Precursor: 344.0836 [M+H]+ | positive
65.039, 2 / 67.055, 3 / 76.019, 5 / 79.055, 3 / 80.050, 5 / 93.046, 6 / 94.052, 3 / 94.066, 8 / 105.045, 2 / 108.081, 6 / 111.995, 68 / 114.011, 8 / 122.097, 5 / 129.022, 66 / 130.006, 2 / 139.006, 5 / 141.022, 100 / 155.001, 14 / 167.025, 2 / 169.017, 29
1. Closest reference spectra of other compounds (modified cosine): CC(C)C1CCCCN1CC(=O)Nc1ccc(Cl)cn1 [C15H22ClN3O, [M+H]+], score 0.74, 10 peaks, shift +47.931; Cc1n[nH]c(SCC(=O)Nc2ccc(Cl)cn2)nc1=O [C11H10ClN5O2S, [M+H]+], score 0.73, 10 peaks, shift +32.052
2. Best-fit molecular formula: C14H18ClN3O3S
3. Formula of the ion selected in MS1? C14H19ClN3O3S+
4. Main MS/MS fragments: 169.017 C7H6ClN2O+, 155.001 C6H4ClN2O+, 141.022 C6H6ClN2+, 129.022 C5H6ClN2+, 111.995 C5H3ClN+
5. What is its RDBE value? 7
6. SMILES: C1CN(CC(=O)Nc2ccc(Cl)cn2)C(C2CC2)CS1(=O)=O
7. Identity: N-(5-chloropyridin-2-yl)-2-(3-cyclopropyl-1,1-dioxo-1lambda6-thiomorpholin-4-yl)acetamide
8. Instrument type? Bruker timsTOF Pro 2
9. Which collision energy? 60 eV
10. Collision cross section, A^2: 176.5
